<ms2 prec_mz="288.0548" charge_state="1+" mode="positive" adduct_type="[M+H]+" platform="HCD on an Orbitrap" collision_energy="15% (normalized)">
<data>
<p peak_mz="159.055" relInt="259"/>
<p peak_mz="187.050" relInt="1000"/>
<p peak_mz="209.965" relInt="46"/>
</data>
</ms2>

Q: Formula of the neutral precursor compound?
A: C12H9N5O2S
Q: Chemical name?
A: 2-(1-oxophthalazin-2(1H)-yl)-N-(1,3,4-thiadiazol-2-yl)acetamide
Q: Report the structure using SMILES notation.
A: O=C(Cn1ncc2ccccc2c1=O)Nc1nncs1
